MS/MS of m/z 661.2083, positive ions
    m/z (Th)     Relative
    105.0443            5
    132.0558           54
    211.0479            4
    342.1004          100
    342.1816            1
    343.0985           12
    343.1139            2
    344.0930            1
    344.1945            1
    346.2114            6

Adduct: [2M+Na]+
Formula: C14H17N5O2S
Fragments: 132.0558 C7H6N3+, 105.0443 C6H5N2+
Smiles: CCn1nc(C)c(S(=O)(=O)Nc2cnn3ccccc23)c1C
Instrument: Bruker timsTOF Pro 2
Collision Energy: stepped 20/40/60 eV
Ccs: 251.4
